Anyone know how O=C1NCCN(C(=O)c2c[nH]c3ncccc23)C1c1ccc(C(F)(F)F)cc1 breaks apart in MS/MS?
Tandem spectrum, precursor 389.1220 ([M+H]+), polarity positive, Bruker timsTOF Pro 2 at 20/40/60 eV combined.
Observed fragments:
[mz[389.123]=0.933 [C19H16F3N4O2+]  mz[369.117]=0.097 [C19H15F2N4O2+]  mz[223.068]=0.077  mz[147.056]=0.202 [C8H7N2O+]  mz[145.040]=1.000 [C8H5N2O+]  mz[119.061]=0.220 [C7H7N2+]  mz[118.053]=0.060 [C7H6N2+]  mz[117.045]=0.095 [C7H5N2+]]
Ion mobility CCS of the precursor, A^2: 195.2
